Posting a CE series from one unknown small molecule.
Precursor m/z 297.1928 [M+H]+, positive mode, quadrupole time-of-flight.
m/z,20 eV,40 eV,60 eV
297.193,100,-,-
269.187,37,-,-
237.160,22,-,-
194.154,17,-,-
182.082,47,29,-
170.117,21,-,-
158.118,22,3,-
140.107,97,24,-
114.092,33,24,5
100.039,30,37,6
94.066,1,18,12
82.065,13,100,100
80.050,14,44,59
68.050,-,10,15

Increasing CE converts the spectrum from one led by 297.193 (C14H25N4O3+) to one led by 82.065 (C5H8N+).
Provide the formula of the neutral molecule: C14H24N4O3
Which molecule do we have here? [(2S,4R)-4-methoxy-1-[1-(3-methylbutyl)-1H-1,2,3-triazole-4-carbonyl]pyrrolidin-2-yl]methanol
Deduced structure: COC1CC(CO)N(C(=O)c2cn(CCC(C)C)nn2)C1
